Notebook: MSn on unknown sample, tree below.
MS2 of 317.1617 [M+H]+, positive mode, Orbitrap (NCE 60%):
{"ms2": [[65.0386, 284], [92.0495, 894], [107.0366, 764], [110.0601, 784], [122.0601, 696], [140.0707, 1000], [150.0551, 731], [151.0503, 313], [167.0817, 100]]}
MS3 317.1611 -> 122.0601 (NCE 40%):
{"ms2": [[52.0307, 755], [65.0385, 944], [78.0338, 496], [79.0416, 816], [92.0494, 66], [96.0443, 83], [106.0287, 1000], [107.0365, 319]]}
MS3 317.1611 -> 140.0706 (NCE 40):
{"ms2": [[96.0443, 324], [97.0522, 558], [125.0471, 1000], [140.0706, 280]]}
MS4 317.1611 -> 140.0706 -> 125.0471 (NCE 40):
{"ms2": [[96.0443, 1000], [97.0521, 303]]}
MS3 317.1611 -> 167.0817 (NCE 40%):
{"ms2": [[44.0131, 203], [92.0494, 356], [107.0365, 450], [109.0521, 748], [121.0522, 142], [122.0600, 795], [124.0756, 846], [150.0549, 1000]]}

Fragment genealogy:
C16H21N4O3+ -(C9H13N3O2)-> C7H8NO+
C16H21N4O3+ -(C8H10N2O)-> C8H11N2O2+
What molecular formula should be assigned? C16H20N4O3
Which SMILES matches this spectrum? COc1cncc(C(=O)NC2CCCC2Oc2cn[nH]c2)c1C
